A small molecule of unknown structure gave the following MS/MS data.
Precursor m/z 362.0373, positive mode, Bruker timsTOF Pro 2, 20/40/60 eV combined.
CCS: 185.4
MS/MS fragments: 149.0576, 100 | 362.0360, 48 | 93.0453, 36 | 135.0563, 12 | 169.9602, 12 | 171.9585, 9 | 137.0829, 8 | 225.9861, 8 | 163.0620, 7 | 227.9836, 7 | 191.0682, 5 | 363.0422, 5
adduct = [M+H]+
formula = C13H12BrN7O
smiles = C(CC(=O)Nc1ccc(Br)cc1)Nc1ccc2nnnn2n1
